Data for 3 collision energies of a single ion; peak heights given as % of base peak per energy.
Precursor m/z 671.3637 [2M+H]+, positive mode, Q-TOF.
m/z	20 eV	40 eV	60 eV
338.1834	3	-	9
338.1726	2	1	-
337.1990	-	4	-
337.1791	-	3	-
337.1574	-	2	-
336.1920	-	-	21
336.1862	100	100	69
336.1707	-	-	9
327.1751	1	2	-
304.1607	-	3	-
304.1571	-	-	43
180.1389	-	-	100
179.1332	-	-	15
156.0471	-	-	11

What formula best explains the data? C16H25N5OS. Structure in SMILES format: COC(C)c1nc(CN2CCn3c(nnc3C(C)(C)C)C2)cs1.
